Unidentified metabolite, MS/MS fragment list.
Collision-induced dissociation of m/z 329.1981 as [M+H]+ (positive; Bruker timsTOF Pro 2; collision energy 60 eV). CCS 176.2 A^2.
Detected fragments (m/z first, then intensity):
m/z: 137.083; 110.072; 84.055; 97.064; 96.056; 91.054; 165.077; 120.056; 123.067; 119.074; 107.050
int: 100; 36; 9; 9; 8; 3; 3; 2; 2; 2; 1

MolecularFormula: C18H24N4O2. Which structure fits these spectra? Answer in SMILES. Cc1nnc2n1CCN(C(=O)COc1ccccc1C(C)(C)C)C2.
